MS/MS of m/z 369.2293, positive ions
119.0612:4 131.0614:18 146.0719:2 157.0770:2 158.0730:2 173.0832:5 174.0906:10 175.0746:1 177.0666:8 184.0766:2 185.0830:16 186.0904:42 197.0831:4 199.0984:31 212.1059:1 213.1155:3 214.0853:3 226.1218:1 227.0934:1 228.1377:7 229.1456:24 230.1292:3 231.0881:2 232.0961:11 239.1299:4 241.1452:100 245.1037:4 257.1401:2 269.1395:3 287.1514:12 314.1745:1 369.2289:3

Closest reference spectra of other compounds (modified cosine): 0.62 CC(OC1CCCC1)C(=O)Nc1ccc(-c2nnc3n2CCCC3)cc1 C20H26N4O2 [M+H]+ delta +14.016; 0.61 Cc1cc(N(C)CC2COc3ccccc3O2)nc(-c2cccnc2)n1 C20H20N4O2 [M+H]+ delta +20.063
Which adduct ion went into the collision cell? [M+H]+
Which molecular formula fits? C21H28N4O2
Interpreted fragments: 287.1514 C15H19N4O2+, 241.1452 C14H17N4+, 232.0961 C11H12N4O2+, 229.1456 C13H17N4+, 199.0984 C11H11N4+, 185.0830 C10H9N4+, 174.0906 C11H12NO+, 173.0832 C9H9N4+
Structure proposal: O=C(COC1CCCCC1)Nc1ccc(-c2nnc3n2CCCCC3)cc1
Instrument: Bruker timsTOF Pro 2
Collision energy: 60 eV
CCS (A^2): 205.8
